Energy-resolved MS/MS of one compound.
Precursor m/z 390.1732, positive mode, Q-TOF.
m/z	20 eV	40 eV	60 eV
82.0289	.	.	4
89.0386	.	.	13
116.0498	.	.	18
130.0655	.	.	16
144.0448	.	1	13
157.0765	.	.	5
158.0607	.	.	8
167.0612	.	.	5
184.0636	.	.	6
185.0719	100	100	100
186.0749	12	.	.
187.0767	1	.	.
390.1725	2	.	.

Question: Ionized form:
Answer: [M+H]+
Question: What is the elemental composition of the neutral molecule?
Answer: C22H20FN5O
Question: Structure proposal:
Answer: Cc1ccn(-c2ccccc2C(=O)NCCc2ccn(-c3ccc(F)cc3)n2)n1
Question: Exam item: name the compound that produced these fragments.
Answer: N-{2-[1-(4-fluorophenyl)-1H-pyrazol-3-yl]ethyl}-2-(3-methyl-1H-pyrazol-1-yl)benzamide
